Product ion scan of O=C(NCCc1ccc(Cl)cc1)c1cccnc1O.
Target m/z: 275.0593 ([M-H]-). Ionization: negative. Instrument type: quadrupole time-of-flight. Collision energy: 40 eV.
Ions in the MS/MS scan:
>30%: 94.0305 / 119.0255 / 137.0359
5-30%: 150.0446
<5%: 92.0138
Collision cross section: 165.7
